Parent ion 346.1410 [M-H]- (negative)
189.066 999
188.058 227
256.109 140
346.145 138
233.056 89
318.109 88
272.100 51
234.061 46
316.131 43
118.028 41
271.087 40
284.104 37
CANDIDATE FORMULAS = C9H23ClFN7O4 (-0.4 ppm), C17H21N3O5 (+0.4 ppm), C18H22FN3OS (+4.4 ppm), C11H23F2N3O7 (-6.1 ppm), C15H20F3N3O3 (+7.5 ppm); 62 CHNOPSFCl formulas within 10 ppm
FORMULA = C17H21N3O5
FRAGMENTS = 318.109 C15H16N3O5-; 316.131 C16H18N3O4-; 284.104 C15H14N3O3-; 256.109 C14H14N3O2-; 189.066 C10H9N2O2-
SMILES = CCn1c(=O)[nH]c2cc(C(=O)N3CC(C)OC(CO)C3)ccc2c1=O
INSTRUMENT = Bruker timsTOF Pro 2
COLLISION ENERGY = 40 eV
CCS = 192.0
